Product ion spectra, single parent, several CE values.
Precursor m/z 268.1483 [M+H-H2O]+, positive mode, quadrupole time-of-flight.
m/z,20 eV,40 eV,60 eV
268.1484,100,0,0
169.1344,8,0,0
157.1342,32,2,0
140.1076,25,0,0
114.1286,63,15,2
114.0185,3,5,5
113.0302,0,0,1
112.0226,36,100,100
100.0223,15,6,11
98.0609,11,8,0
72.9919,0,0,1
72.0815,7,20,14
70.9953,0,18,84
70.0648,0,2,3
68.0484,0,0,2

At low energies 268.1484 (C13H22N3OS+) dominates the spectrum; 112.0226 (C5H6NS+) does so at high energies.
FRAGMENTS	157.1342 C8H17N2O+; 140.1076 C8H14NO+; 114.1286 C7H16N+; 112.0226 C5H6NS+; 100.0223 C4H6NS+; 98.0609 C5H8NO+; 72.0815 C4H10N+
FORMULA	C13H23N3O2S
SMILES	Cc1ncc(CNC(=O)N(CC(C)(C)O)C(C)C)s1
NAME	3-(2-hydroxy-2-methylpropyl)-1-[(2-methyl-1,3-thiazol-5-yl)methyl]-3-(propan-2-yl)urea
